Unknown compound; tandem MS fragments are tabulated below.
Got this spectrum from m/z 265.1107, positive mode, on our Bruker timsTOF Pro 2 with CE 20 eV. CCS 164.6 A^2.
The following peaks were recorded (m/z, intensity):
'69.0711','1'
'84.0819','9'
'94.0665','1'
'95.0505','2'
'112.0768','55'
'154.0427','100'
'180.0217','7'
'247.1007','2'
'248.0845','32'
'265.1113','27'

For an [M+H]+ ion, the uncharged species has mass 265.1107 - 1.0073 = 264.1034 Da.
Formula: C14H17ClN2O, +1.8 ppm, RDBE 7 (one of 20 candidates at 10 ppm).
Explained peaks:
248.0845 C14H15ClNO+, loss of ammonia (H3N)
180.0217 C9H7ClNO+, loss of C5H11N
154.0427 C8H9ClN+, loss of C6H9NO
112.0768 C6H10NO+, loss of C8H8ClN
84.0819 C5H10N+, loss of C9H8ClNO
What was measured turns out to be NC1CCCC1C(=O)N1CCc2ccc(Cl)cc21, i.e. C14H17ClN2O.
